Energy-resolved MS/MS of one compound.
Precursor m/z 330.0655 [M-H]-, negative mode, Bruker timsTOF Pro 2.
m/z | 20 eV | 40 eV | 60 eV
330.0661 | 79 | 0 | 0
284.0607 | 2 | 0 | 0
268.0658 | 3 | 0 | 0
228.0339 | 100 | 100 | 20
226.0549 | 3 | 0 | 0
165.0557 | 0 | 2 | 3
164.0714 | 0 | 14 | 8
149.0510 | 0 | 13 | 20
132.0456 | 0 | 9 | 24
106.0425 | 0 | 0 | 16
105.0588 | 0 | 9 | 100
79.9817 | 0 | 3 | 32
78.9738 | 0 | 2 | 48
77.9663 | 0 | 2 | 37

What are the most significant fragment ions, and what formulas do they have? 228.0339 C9H10NO4S-; 106.0425 C7H6O-; 79.9817 H2NO2S-; 78.9738 HNO2S-; 77.9663 NO2S-
What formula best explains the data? C13H17NO7S
Output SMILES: COC(=O)c1cccc(S(=O)(=O)NCC(C)(O)C(=O)O)c1C
Name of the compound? 2-hydroxy-3-[3-(methoxycarbonyl)-2-methylbenzenesulfonamido]-2-methylpropanoic acid
